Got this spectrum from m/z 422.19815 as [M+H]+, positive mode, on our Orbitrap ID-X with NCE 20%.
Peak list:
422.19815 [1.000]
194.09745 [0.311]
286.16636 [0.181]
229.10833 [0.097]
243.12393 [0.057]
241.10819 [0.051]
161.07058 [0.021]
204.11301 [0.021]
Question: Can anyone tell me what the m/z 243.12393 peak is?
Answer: C13H15N4O+
Question: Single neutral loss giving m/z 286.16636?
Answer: C8H5FO
Question: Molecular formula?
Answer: C23H24FN5O2
Question: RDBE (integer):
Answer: 14
Question: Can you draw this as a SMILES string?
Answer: O=C(Cc1ccc(F)cc1)N1CCCN(c2ncccc2-c2nc(C3CC3)no2)CC1
Question: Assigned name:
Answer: 1-{4-[3-(3-CYCLOPROPYL-1,2,4-OXADIAZOL-5-YL)PYRIDIN-2-YL]-1,4-DIAZEPAN-1-YL}-2-(4-FLUOROPHENYL)ETHAN-1-ONE
